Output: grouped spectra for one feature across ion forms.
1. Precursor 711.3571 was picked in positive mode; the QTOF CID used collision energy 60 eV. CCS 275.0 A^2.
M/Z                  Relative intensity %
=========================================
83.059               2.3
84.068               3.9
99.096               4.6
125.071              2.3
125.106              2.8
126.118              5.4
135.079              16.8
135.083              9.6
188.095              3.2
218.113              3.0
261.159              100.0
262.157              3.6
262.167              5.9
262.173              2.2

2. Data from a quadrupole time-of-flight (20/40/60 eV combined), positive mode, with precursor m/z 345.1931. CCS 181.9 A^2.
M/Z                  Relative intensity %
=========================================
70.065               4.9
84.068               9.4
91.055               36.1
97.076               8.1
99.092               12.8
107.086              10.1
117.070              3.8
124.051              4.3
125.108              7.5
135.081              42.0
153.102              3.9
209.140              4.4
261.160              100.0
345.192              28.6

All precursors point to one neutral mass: 344.1839 from 711.3571 as [2M+Na]+; 344.1858 from 345.1931 as [M+H]+.
{"formula": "C18H24N4O3", "fragments": "from the [M+H]+ precursor, 261.160 C15H21N2O2+, 135.081 C9H11O+, 107.086 C8H11+, 99.092 C5H11N2+, 91.055 C7H7+", "smiles": "Cc1cccc(OC(C)C(=O)N2CCN(Cc3noc(C)n3)CC2)c1"}
